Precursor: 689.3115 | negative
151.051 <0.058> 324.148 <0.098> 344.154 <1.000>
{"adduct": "[2M-H]-", "formula": "C17H20FN5O2", "fragments": "151.051 C7H7N2O2-", "smiles": "CN(CC1CC(F)CN1Cc1cncnc1)C(=O)c1cccnc1O", "instrument": "Bruker timsTOF Pro 2", "collision_energy": "20/40/60 eV combined", "ccs": "253.2"}
